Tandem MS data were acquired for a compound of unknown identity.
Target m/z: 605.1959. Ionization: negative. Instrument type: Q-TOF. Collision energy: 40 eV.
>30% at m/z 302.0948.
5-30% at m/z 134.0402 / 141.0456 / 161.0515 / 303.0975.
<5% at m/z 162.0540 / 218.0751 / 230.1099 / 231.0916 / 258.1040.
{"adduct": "[2M-H]-", "formula": "C15H14FN3O3", "smiles": "O=C(O)CN(C(=O)c1ccn(-c2ccccc2F)n1)C1CC1", "name": "2-{N-cyclopropyl-1-[1-(2-fluorophenyl)-1H-pyrazol-3-yl]formamido}acetic acid"}
